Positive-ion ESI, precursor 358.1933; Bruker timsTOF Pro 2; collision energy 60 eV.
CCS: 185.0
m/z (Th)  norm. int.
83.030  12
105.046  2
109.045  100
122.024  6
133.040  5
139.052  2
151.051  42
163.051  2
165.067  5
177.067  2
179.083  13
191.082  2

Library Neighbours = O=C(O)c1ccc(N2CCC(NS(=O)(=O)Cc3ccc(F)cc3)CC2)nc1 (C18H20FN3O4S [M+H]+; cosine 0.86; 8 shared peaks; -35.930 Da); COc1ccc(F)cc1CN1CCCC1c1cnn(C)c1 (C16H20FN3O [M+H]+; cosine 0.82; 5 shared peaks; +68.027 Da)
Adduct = [M+H]+
Candidate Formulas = C20H24FN3O2 (+2.2 ppm), C17H28ClF4N (+3.9 ppm), C23H23N3O (+5.4 ppm), C15H22F3N7 (-8.0 ppm), C10H28N7O5P (-8.2 ppm); 47 CHNOPSFCl formulas within 10 ppm
Formula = C20H24FN3O2
Fragments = 179.083 C9H11N2O2+; 165.067 C8H9N2O2+; 151.051 C7H7N2O2+; 122.024 C6H4NO2+; 109.045 C7H6F+
Name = ethyl 6-{4-[(4-fluorophenyl)methyl]-1,4-diazepan-1-yl}pyridine-3-carboxylate
Smiles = CCOC(=O)c1ccc(N2CCCN(Cc3ccc(F)cc3)CC2)nc1
